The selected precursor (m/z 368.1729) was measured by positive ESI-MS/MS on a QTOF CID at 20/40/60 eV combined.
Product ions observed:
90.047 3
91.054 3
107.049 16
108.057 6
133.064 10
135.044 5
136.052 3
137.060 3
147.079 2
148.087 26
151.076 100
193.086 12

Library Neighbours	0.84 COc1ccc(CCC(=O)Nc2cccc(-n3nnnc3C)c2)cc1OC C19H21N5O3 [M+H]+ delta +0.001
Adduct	[M+H]+
Neutral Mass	367.1644
Candidate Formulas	C19H21N5O3 (+3.2 ppm), C17H23F2N5S (+3.8 ppm), C14H27F2N5S2 (-5.4 ppm); 55 CHNOPSFCl formulas within 10 ppm
Formula	C19H21N5O3
Fragments	193.086 C11H13O3+, 151.076 C9H11O2+, 107.049 C7H7O+
Diagnostic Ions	107.049 = hydroxybenzyl, 91.054 = benzyl/tropylium
Name	3-(3,4-dimethoxyphenyl)-N-[2-methyl-5-(1H-1,2,3,4-tetrazol-1-yl)phenyl]propanamide
Smiles	COc1ccc(CCC(=O)Nc2cc(-n3cnnn3)ccc2C)cc1OC
